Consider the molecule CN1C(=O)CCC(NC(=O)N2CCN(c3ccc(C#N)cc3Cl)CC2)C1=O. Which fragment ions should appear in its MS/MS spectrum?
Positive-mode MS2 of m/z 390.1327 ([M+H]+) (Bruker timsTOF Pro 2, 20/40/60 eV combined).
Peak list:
[98.061, 22] [C5H8NO+]; [141.066, 11] [C6H9N2O2+]; [163.006, 11] [C8H4ClN2+]; [179.038, 29] [C9H8ClN2+]; [206.048, 16] [C10H9ClN3+]; [222.080, 100] [C11H13ClN3+]; [248.059, 81] [C12H11ClN3O+]; [390.134, 9] [C18H21ClN5O3+]
